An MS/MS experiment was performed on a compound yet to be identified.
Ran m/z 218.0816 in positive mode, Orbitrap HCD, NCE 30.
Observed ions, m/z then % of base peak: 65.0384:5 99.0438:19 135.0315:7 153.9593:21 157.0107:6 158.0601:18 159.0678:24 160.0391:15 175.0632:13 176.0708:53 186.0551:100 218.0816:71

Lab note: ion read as [M+H-H2O]+, so M = 218.0816 + 17.0033 = 235.0849 Da.
Only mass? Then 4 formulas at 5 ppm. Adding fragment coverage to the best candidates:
C12H13NO4 +1.8 ppm, 90%
C10H15F2NOS +2.8 ppm, 2%
C9H14FNO5 -3.0 ppm, 9%
Since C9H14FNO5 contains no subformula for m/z 159.0678, and C12H13NO4 yields C10H9NO+, the latter is preferred.
The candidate C12H13NO4 wins on explained fragment intensity; error +1.8 ppm, RDBE 7.
Main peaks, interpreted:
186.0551 C11H8NO2+, loss of methanol (CH4O)
176.0708 C10H10NO2+, loss of C2H2O
175.0632 C10H9NO2+, loss of C2H3O
160.0391 C9H6NO2+, loss of C3H6O
159.0678 C10H9NO+, loss of C2H3O2
158.0601 C10H8NO+, loss of C2H4O2
135.0315 C7H5NO2+, loss of C5H7O
99.0438 C5H7O2+, loss of C7H5NO
65.0384 C5H5+, loss of C7H7NO3
Bond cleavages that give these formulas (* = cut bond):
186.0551 *C(=O)CC1CC(c2ccc(*)cc2)=NO1
176.0708 *CC1CC(c2ccc(O)cc2)=NO1
175.0632 *CC1CC(c2ccc(O)cc2)=NO1
160.0391 *C1CC(c2ccc(O)cc2)=NO1
Compound: 3-(4-HYDROXYPHENYL)-4,5-DIHYDRO-5-ISOXAZOLE-ACETIC ACID METHYL ESTER. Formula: C12H13NO4. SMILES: c1cc(O)ccc1C1=NOC(CC(=O)OC)C1.
Based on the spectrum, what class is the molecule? 1-hydroxy-2-unsubstituted benzenoids
